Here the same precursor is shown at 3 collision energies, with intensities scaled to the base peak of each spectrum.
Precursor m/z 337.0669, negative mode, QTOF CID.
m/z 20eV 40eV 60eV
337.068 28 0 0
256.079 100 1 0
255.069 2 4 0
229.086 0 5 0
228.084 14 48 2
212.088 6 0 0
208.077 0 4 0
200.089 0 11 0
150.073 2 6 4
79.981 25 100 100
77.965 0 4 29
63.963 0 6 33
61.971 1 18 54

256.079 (C15H11FNO2-) dominates at low energy and 79.981 (H2NO2S-) at high energy.
1. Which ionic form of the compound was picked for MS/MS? [M-H]-
2. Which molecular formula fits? C15H15FN2O4S
3. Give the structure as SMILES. Cc1oc(S(N)(=O)=O)cc1C(=O)Nc1ccc(C2CC2)c(F)c1
